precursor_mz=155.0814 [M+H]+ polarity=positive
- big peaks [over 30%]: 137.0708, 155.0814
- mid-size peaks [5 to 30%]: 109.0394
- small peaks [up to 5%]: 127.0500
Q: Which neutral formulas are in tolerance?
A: C7H10N2O2 (-0.7 ppm)
Q: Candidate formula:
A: C7H10N2O2
Q: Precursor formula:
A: C7H11N2O2+
Q: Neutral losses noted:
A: H2O (water) to 137.0708
Q: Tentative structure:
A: CCn1nc(C(=O)O)cc1C
Q: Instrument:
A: Orbitrap ID-X
Q: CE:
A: 20% (normalized)
